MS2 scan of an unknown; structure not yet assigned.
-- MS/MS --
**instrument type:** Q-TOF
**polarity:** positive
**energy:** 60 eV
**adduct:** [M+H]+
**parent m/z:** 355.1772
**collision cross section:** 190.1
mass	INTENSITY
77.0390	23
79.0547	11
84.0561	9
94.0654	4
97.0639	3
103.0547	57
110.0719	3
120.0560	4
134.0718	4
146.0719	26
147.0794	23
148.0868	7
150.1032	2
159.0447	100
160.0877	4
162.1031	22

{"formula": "C19H22N4O3", "smiles": "Cc1ccc2oc(C(=O)NCC3CC(c4nncn4C)CC3O)cc2c1"}
